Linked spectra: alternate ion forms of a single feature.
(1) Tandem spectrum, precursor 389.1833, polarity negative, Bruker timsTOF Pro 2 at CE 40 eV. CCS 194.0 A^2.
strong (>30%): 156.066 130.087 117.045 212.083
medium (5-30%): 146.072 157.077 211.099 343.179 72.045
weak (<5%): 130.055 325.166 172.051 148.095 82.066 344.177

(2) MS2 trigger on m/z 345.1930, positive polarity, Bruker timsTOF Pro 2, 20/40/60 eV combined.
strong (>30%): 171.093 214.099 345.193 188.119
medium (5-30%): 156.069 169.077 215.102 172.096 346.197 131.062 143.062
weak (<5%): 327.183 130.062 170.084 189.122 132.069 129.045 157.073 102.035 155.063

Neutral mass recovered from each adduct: 344.1851 from 389.1833 as [M+HCOO]-; 344.1857 from 345.1930 as [M+H]+.
FORMULA: C18H24N4O3
FRAGMENTS: from the [M+H]+ precursor, 214.099 C12H12N3O+; 188.119 C11H14N3+; 171.093 C11H11N2+; 169.077 C11H9N2+; 156.069 C10H8N2+
SMILES: O=C(NCc1nc2ccccc2n1C1CC1)NCC1(O)CCOCC1
